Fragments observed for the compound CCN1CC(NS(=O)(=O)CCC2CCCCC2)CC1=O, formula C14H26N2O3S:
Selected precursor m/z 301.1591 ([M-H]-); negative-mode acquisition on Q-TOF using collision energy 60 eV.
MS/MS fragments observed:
Intermediate (5-30%): 172.031 [C6H8N2O2S-] | Dominant (above 30% of base peak): 63.960; 78.973 [HNO2S-]; 95.024 [C4H3N2O-]; 142.992 [C4H3N2O2S-]
